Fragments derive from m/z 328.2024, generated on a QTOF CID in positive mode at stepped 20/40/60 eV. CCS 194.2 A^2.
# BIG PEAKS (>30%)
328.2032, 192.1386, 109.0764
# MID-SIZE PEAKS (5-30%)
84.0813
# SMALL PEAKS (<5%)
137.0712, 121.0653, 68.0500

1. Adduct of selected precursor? [M+H]+
2. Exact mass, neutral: 327.1947
3. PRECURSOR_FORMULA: C19H26N3O2+
4. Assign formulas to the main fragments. 192.1386 C12H18NO+; 109.0764 C6H9N2+; 84.0813 C5H10N+
5. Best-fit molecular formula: C19H25N3O2
6. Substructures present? amide, methoxy, benzene ring, piperidine, pyrazole
7. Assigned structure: COc1cccc(C2CCN(C(=O)Cc3c(C)n[nH]c3C)CC2)c1
